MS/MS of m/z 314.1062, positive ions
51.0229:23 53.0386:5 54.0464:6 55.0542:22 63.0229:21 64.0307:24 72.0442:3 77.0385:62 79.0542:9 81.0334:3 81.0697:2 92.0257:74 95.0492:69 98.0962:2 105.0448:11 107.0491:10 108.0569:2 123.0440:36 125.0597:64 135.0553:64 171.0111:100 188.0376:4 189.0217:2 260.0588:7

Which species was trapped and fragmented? [M+H]+. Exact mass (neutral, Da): 313.0984. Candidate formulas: C14H19NO5S (+1.7 ppm), C7H16F5N5OS (-2.1 ppm), C7H17ClFN9S (-3.5 ppm); 24 CHNOPSFCl formulas within 5 ppm. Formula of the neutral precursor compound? C14H19NO5S. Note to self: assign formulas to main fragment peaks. 171.0111 C7H7O3S+, 125.0597 C7H9O2+, 123.0440 C7H7O2+, 95.0492 C6H7O+, 92.0257 C6H4O+, 77.0385 C6H5+, 64.0307 C5H4+, 51.0229 C4H3+. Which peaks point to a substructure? 77.0385 = phenyl. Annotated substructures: amide, methoxy, sulfonamide, benzene ring. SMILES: COc1ccc(S(=O)(=O)NC(=O)C(C)OCC2CC2)cc1. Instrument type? Orbitrap ID-X, MSn scans merged into one pseudo-MS2. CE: merged NCE 15/20/40/60.
